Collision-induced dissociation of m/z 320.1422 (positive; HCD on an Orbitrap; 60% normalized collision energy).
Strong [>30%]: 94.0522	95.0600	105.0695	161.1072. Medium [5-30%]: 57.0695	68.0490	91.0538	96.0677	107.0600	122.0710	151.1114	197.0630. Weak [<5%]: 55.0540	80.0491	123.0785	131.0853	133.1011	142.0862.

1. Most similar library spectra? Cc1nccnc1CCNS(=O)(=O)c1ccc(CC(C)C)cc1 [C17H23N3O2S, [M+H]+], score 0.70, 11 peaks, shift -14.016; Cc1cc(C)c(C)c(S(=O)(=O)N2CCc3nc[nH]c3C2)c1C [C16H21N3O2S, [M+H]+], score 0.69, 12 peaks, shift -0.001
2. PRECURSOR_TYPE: [M+H]+
3. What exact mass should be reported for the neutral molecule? 319.1354
4. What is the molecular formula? C16H21N3O2S
5. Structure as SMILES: CC(C)(C)c1ccc(S(=O)(=O)N2CCc3nc[nH]c3C2)cc1
